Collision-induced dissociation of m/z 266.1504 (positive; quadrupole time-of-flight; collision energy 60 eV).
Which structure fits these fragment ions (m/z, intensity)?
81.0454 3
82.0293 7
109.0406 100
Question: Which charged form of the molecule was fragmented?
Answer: [M+H]+
Question: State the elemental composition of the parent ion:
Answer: C13H20N3O3+
Question: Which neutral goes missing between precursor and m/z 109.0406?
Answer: C8H15NO2
Question: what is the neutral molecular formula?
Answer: C13H19N3O3
Question: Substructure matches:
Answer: carboxylic acid; amide; piperidine; pyrazole
Question: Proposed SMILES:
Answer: Cn1cc(C(=O)N2CCCCC2CCC(=O)O)cn1
